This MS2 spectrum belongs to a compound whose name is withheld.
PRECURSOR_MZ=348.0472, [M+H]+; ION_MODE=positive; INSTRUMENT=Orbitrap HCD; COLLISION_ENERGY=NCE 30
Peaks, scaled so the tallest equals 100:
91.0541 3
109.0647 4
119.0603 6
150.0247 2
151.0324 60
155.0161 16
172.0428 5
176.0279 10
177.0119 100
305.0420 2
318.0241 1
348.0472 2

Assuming [M+H]+, what neutral mass results? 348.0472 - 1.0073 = 347.0399 Da.
Mass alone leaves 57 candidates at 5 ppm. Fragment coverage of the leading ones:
C9H12F3N3O6S +0.1 ppm, 100%
C15H13N3O3S2 +0.3 ppm, 100%
C12H9ClF3N5O2 +0.7 ppm, 100%
C11H9F3N5O3P +1.2 ppm, 100%
C10H14ClN7OS2 +2.7 ppm, 100%
Rather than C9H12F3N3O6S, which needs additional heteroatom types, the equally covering C15H13N3O3S2 is selected (+0.3 ppm, RDBE 11).
Key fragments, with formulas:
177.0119 C8H5N2OS+, loss of C7H9NO2S
176.0279 C8H6N3S+, loss of C7H8O3S
172.0428 C7H10NO2S+, loss of C8H4N2OS
155.0161 C7H7O2S+, loss of C8H7N3OS
151.0324 C7H7N2S+, loss of C8H7NO3S
Here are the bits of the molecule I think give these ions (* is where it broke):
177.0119 *C(=O)Nc1nc2ccccc2s1
172.0428 *NS(=O)(=O)c1ccc(C)cc1
155.0161 *S(=O)(=O)c1ccc(C)cc1
151.0324 *Nc1nc2ccccc2s1
Note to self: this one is Cc1ccc(S(=O)(=O)NC(=O)Nc2nc3ccccc3s2)cc1, C15H13N3O3S2.
